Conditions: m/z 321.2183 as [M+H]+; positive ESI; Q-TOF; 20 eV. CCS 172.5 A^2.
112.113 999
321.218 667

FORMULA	C18H28N2O3
RDBE	6
SMILES	COc1ccc(CCNC(=O)C2NCCCC2(C)C)cc1OC
